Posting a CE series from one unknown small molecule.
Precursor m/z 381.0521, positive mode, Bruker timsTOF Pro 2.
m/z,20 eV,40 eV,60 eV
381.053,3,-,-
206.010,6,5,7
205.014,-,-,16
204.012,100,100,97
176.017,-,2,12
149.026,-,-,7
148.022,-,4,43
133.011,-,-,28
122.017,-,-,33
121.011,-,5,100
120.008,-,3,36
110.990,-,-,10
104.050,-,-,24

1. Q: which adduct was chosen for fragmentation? [M+H]+
2. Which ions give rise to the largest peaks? 204.012 C10H6NO2S+, 120.008 C6H2NO2+, 104.050 C7H6N+
3. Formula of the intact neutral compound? C17H11F3N2O3S
4. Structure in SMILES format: c1(C(=O)Nc2cccc(OC(F)(F)F)c2)ccc(-c2cccs2)[nH]c1=O
